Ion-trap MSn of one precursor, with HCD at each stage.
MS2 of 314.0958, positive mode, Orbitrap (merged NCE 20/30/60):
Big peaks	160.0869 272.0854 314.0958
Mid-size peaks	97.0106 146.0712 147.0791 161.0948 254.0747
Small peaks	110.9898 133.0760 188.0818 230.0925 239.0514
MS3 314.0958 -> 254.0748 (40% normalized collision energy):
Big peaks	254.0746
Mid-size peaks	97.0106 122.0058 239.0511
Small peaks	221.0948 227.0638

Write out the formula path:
C16H16N3O2S+ -(C2H4O2)-> C14H12N3S+
1. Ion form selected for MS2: [M+H]+
2. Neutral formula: C16H15N3O2S
3. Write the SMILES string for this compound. CC(=O)N=c1n(C)c2ccccc2n1CC(=O)c1cccs1
